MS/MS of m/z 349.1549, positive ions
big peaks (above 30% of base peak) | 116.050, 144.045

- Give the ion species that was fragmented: [M+H]+
- exact_mass_neutral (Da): 348.1474
- Top-ranked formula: C21H20N2O3
- Parent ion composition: C21H21N2O3+
- Assign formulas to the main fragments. 144.045 C9H6NO+; 116.050 C8H6N+
- In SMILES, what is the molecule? c1cccc(C2(C(=O)O)CCN(C(=O)c3cccc4cc[nH]c34)CC2)c1
- Instrument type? Bruker timsTOF Pro 2
- CE: 40 eV
- Collision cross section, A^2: 182.6
